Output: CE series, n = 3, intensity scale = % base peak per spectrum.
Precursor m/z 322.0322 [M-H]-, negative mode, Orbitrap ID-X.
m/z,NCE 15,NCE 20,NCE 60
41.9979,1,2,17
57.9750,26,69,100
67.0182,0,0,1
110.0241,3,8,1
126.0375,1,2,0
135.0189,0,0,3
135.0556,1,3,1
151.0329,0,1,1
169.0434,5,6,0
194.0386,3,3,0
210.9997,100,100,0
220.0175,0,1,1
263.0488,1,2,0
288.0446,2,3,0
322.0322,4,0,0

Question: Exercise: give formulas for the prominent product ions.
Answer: 210.9997 C8H7N2OS2-, 41.9979 CNO-
Question: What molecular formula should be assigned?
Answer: C13H13N3O3S2
Question: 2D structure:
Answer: c1(C(=O)NC(=S)Nc2sc(C)c(C)c2C(N)=O)ccco1
Question: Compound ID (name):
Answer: N-[(3-carbamoyl-4,5-dimethylthiophen-2-yl)carbamothioyl]furan-2-carboxamide
